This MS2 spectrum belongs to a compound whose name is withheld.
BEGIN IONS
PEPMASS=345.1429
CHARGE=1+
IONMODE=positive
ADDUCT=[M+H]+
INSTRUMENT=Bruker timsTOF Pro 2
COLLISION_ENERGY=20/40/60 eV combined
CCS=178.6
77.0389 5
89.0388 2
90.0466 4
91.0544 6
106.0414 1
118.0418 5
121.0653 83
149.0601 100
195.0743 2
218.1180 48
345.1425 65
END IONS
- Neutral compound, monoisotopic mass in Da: 344.1348
- Precursor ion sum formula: C16H20F3N2O3+
- What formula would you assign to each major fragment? 218.1180 C13H16NO2+; 149.0601 C9H9O2+; 121.0653 C8H9O+; 91.0544 C7H7+; 77.0389 C6H5+
- Calculated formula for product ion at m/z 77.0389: C6H5+
- Loss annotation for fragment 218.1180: C3H4F3NO
- What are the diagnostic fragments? 91.0544 = benzyl/tropylium, 77.0389 = phenyl
- Formula: C16H19F3N2O3
- Degree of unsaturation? 7
- Please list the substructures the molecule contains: ester; amide; methoxy; tertiary amine; benzene ring; pyrrolidine; trifluoromethyl
- Suggested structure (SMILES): C1CCN(Cc2ccc(C(=O)OC)cc2)C1C(=O)NCC(F)(F)F
- Which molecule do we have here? methyl 4-({2-[(2,2,2-trifluoroethyl)carbamoyl]pyrrolidin-1-yl}methyl)benzoate
